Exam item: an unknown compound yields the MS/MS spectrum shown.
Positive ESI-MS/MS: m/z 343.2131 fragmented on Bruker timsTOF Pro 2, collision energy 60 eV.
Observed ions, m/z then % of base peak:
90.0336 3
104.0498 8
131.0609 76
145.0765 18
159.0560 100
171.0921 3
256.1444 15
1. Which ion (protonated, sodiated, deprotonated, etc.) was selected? [M+H]+
2. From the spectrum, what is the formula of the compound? C19H26N4O2
3. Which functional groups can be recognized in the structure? amide; tertiary amine; benzene ring; piperidine; morpholine; imidazole
4. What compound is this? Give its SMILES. Cc1nc2cc(C(=O)N3CCCCC3CN3CCOCC3)ccc2[nH]1
